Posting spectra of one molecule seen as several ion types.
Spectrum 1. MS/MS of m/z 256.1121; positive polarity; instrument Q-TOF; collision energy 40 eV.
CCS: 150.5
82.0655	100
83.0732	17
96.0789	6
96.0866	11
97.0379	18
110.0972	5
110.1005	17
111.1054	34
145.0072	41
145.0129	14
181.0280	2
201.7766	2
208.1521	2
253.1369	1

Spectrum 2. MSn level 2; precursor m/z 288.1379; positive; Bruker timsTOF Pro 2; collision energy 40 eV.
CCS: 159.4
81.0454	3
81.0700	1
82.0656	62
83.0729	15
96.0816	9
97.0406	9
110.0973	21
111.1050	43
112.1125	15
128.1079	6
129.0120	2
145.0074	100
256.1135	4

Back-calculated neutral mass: 287.1310 from 256.1121 as [M+H-CH3OH]+; 287.1306 from 288.1379 as [M+H]+.
{"formula": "C12H21N3O3S", "fragments": "from the [M+H-CH3OH]+ precursor, 145.0072 C4H5N2O2S+, 111.1054 C7H13N+, 110.0972 C7H12N+, 83.0732 C5H9N+, 82.0655 C5H8N+", "smiles": "COCC1CCCN(S(=O)(=O)c2cnn(C)c2)CC1", "name": "4-(methoxymethyl)-1-[(1-methyl-1H-pyrazol-4-yl)sulfonyl]azepane"}
